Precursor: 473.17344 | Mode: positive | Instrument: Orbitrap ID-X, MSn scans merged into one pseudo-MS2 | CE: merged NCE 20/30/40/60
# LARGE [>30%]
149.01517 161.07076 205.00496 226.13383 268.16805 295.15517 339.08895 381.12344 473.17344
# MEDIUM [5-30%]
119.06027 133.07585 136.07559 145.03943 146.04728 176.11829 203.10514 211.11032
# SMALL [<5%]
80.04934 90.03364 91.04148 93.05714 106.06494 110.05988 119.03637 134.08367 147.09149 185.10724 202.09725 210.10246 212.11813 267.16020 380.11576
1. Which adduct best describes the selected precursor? [M+H]+
2. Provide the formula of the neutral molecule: C27H25ClN4O2
3. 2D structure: O=C(c1ccc(-c2ccc(Cl)cc2)o1)N(Cc1ccccn1)c1ccc(N2CCNCC2)cc1
4. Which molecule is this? MK2-IN-1
